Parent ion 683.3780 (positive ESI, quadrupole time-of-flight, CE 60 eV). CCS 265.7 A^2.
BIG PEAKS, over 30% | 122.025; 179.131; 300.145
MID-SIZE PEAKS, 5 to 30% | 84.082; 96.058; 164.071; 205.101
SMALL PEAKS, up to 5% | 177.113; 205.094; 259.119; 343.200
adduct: [2M+H]+
formula: C18H23N5O2
fragments: 300.145 C15H18N5O2+; 179.131 C9H15N4+; 122.025 C6H4NO2+
smiles: CC(C)Oc1ccc(C(=O)N2CCC(Nc3cccnn3)CC2)cn1
